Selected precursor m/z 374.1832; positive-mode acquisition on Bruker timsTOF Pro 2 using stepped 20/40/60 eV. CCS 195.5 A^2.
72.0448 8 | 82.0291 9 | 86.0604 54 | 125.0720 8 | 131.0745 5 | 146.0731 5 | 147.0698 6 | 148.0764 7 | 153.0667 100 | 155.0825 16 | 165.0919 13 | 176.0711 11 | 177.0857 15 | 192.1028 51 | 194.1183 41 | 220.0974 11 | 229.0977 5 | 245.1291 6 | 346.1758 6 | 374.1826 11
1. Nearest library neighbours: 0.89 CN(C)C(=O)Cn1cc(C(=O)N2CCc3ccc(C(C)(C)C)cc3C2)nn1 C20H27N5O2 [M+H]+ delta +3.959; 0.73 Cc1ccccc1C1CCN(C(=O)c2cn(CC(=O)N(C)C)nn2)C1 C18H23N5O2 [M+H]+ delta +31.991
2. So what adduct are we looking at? [M+H]+
3. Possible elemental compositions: C18H23N5O4 (+2.5 ppm), C14H29ClFN3O5 (-5.5 ppm), C13H32ClN5OS2 (+6.0 ppm), C16H22F3N5O2 (+9.0 ppm); 63 CHNOPSFCl formulas within 10 ppm
4. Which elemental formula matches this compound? C18H23N5O4
5. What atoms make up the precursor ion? C18H24N5O4+
6. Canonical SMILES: COc1cc2c(cc1OC)CN(C(=O)c1cn(CC(=O)N(C)C)nn1)CC2
